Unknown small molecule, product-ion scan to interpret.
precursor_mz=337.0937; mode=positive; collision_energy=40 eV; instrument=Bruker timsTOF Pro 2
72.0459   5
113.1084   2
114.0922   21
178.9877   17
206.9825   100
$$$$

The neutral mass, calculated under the [M+H]+ assumption, is 337.0937 - 1.0073 = 336.0864 Da.
Elemental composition C14H16ClF3N2O2 (+3.5 ppm, RDBE 6), picked from 94 formulas within 10 ppm.
Given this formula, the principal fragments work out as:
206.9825 C8H3ClF3O+, loss of C6H14N2O
178.9877 C7H3ClF3+, loss of C7H14N2O2
114.0922 C6H12NO+, loss of C8H5ClF3NO
72.0459 C3H6NO+, loss of C11H11ClF3NO
Matched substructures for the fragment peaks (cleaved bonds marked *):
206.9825 *C(=O)c1cc(Cl)cc(C(F)(F)F)c1
178.9877 *c1cc(Cl)cc(C(F)(F)F)c1
114.0922 *CCCC(=O)N(C)C
72.0459 *C(=O)N(C)C
These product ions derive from CN(C)C(=O)CCCNC(=O)c1cc(Cl)cc(C(F)(F)F)c1, molecular formula C14H16ClF3N2O2.
